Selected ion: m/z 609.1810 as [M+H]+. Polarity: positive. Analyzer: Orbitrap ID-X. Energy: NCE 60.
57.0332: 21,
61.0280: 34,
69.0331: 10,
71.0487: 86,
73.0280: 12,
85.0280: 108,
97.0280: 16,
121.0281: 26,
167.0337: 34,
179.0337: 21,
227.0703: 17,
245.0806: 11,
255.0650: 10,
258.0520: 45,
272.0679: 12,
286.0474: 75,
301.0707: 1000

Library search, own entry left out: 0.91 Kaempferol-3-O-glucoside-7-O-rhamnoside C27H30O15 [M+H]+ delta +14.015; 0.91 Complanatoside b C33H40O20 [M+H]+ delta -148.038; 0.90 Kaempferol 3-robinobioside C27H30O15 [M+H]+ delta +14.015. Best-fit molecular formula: C28H32O15. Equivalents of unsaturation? 13. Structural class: Flavonoids / Flavonoid glycosides. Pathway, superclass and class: Shikimates and Phenylpropanoids / Flavonoids / Flavonols. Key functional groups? phenol; alcohol; methoxy; glycoside; benzene ring. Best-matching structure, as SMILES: COc1ccc(-c2oc3cc(OC4OC(C)C(O)C(O)C4O)cc(O)c3c(=O)c2OC2OC(CO)C(O)C(O)C2O)cc1.
